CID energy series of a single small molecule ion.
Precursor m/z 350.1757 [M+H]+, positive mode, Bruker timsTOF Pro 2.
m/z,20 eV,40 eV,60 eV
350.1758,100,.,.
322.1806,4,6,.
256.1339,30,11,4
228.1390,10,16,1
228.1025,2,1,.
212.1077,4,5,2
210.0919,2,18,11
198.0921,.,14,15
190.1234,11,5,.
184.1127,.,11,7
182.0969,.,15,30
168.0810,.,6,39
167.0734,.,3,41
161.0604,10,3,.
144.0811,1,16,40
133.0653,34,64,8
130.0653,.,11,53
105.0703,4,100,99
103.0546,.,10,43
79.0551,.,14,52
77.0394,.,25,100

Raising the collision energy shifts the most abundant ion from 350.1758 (C22H24NO3+) to 77.0394 (C6H5+).
FRAGMENTS	256.1339 C16H18NO2+; 228.1390 C15H18NO+; 210.0919 C14H12NO+; 198.0921 C13H12NO+; 190.1234 C12H16NO+; 184.1127 C13H14N+; 182.0969 C13H12N+; 168.0810 C12H10N+
FORMULA	C22H23NO3
SMILES	O=C(N1CC2(CCOCC2)c2ccccc21)C1(Oc2ccccc2)CC1
